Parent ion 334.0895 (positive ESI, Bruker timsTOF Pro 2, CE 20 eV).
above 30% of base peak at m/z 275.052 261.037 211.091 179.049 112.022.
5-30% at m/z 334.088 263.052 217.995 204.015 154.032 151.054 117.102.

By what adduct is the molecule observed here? [M+H]+
Give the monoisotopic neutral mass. 333.0817
Which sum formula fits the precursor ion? C12H20N3O4S2+
Peak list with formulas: 275.052 C10H15N2O3S2+; 261.037 C9H13N2O3S2+; 179.049 C5H11N2O3S+
Annotation, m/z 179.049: C5H11N2O3S+
What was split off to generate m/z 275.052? C2H5NO
What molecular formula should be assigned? C12H19N3O4S2
How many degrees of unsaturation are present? 5
Functional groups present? amide, sulfonamide, thiophene
Predicted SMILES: CC(=O)NCc1ccc(S(=O)(=O)N(C)CC(=O)N(C)C)s1
